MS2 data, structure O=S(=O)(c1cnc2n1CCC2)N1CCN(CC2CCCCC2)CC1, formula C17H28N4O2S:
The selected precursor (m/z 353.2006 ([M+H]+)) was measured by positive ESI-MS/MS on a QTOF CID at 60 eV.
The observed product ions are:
m/z, relative abundance, label
70.066, 0.08, C4H8N+
83.061, 0.02, C4H7N2+
84.069, 0.07, C4H8N2+
85.077, 0.05, C4H9N2+
95.061, 0.05, C5H7N2+
97.076, 0.02, C5H9N2+
98.084, 0.03, C5H10N2+
99.092, 1.00, C5H11N2+
107.061, 0.03, C6H7N2+
109.077, 0.12, C6H9N2+
123.056, 0.04, 
140.144, 0.04, C9H18N+
155.028, 0.06, C6H7N2OS+
171.023, 0.06, 
181.171, 0.02, C11H21N2+
